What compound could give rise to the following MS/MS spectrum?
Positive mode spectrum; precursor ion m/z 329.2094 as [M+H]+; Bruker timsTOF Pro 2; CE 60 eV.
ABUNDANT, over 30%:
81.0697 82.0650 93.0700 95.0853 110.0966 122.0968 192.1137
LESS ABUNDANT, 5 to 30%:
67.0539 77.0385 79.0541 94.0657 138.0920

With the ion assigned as [M+H]+, the free molecule has mass 329.2094 - 1.0073 = 328.2021.
24 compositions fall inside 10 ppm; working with C17H24N6O (+2.9 ppm; RDBE 9).
Here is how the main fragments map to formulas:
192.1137 C10H14N3O+, loss of C7H11N3
122.0968 C8H12N+, loss of C9H13N5O
110.0966 C7H12N+, loss of C10H13N5O
95.0853 C7H11+, loss of C10H14N6O
93.0700 C7H9+, loss of C10H16N6O
81.0697 C6H9+, loss of C11H16N6O
79.0541 C6H7+, loss of C11H18N6O
67.0539 C5H7+, loss of C12H18N6O
Note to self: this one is Cn1ncnc1CN1CC2CCCC2(c2nc(CC3CC3)no2)C1, C17H24N6O.
